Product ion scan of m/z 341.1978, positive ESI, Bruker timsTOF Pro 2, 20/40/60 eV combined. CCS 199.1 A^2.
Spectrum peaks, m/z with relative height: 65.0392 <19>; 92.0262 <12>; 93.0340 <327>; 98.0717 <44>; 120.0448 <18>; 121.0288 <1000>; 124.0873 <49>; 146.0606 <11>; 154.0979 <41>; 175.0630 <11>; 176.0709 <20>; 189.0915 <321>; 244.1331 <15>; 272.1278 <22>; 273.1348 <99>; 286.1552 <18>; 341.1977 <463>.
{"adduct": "[M+H]+", "neutral_mass": "340.1899", "precursor_ion": "C19H25N4O2+", "fragments": "273.1348 C14H17N4O2+; 189.0915 C12H13O2+; 124.0873 C6H10N3+; 121.0288 C7H5O2+; 98.0717 C4H8N3+; 93.0340 C6H5O+", "neutral_losses": "C5H8 (isoprene (C5H8)) to 273.1348", "formula": "C19H24N4O2", "rdbe": "10", "groups": "amide; benzene ring; prenyl", "name": "3,5-dimethyl-1-(1-{3-[(3-methylbut-2-en-1-yl)oxy]benzoyl}azetidin-3-yl)-1H-1,2,4-triazole", "smiles": "CC(C)=CCOc1cccc(C(=O)N2CC(n3nc(C)nc3C)C2)c1"}
